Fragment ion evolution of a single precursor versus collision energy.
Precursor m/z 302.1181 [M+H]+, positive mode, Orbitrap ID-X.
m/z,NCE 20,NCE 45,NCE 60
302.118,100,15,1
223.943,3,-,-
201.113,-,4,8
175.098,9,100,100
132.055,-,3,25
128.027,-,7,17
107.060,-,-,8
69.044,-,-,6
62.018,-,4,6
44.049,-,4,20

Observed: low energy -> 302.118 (C13H16N7S+) base peak; high energy -> 175.098 (C9H11N4+) base peak.
Formula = C13H15N7S
Smiles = Cn1ccc2c(N3CCN(c4cnsn4)CC3)ncnc21
Name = 1-{7-methyl-7H-pyrrolo[2,3-d]pyrimidin-4-yl}-4-(1,2,5-thiadiazol-3-yl)piperazine
